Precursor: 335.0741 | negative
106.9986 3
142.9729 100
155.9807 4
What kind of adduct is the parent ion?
[M-H]-
Based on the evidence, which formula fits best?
C15H17ClN4OS
Formula, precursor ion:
C15H16ClN4OS-
Notes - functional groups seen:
amide, thioether, benzene ring, aryl chloride
What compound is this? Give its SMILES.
CC(Sc1ccc(Cl)cc1)C(=O)NCc1nnc2n1CCC2
Instrument:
Bruker timsTOF Pro 2
CE:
60 eV
CCS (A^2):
175.1
